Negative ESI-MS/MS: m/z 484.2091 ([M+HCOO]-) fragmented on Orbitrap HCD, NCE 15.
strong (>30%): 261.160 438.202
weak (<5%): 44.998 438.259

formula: C24H29N3O5
fragments: 438.202 C24H28N3O5-; 261.160 C15H21N2O2-
rdbe: 12
groups: amide, methoxy, urea, benzene ring, piperidine
smiles: COc1cccc(CNC(=O)C2(C)CCCN(C(=O)Nc3ccc4c(c3)OCCO4)C2)c1
name: N1-(2,3-DIHYDRO-1,4-BENZODIOXIN-6-YL)-N3-[(3-METHOXYPHENYL)METHYL]-3-METHYLPIPERIDINE-1,3-DICARBOXAMIDE
